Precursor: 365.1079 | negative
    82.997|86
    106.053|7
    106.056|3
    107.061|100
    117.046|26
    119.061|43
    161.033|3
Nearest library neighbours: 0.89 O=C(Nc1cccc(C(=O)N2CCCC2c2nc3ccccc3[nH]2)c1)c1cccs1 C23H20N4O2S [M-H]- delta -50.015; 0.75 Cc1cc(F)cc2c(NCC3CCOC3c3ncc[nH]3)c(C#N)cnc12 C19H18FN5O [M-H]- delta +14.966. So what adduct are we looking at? [M-H]-. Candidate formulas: C19H18N4O2S (+0.4 ppm), C16H19ClF4N2O (+8.1 ppm), C8H24Cl2N8O2S (+8.7 ppm); 122 CHNOPSFCl formulas within 10 ppm. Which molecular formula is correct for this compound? C19H18N4O2S. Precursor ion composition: C19H17N4O2S-. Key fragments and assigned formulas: 119.061 C7H7N2-, 107.061 C6H7N2-, 82.997 C4H3S-. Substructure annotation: amide, benzene ring, pyrrolidine, thiophene, imidazole. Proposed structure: c1ccc(C(=O)Nc2cccc(C(=O)N3CCCC3c3ncc[nH]3)c2)s1. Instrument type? Bruker timsTOF Pro 2. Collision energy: 60 eV. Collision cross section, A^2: 185.8.
